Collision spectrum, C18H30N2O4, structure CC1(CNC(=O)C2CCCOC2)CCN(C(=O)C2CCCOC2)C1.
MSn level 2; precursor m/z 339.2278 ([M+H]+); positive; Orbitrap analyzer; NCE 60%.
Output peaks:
43.018 -- 26
57.070 -- 44
67.054 -- 72
70.065 -- 24
84.080 -- 12
85.064 -- 69
98.096 -- 100
105.069 -- 14
115.123 -- 53
176.118 -- 11
227.175 -- 34
